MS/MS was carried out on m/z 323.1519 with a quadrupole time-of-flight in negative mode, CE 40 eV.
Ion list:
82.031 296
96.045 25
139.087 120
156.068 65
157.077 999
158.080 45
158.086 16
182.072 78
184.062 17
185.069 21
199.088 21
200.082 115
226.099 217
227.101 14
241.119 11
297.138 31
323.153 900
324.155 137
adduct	[M-H]-
formula	C18H20N4O2
smiles	Cc1[nH]c(-c2ccccc2)nc1C(=O)N1CCN2C(=O)CCC2C1
